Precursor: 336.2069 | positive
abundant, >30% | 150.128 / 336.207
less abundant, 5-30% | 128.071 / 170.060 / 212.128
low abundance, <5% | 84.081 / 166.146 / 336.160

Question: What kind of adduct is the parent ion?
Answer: [M+H]+
Question: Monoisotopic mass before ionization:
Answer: 335.1998
Question: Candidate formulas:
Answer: C13H26F5N3O (+0.1 ppm), C21H25N3O (-0.4 ppm), C8H24F3N9O2 (-2.6 ppm); 9 CHNOPSFCl formulas within 5 ppm
Question: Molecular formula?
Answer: C21H25N3O
Question: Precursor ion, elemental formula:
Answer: C21H26N3O+
Question: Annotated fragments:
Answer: 170.060 C11H8NO+; 150.128 C10H16N+; 84.081 C5H10N+
Question: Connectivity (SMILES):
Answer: Cc1ccnc2ccc(C(=O)N3CC(N4CC5CCCC5C4)C3)cc12
Question: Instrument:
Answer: Orbitrap ID-X
Question: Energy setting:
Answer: 20% (normalized)
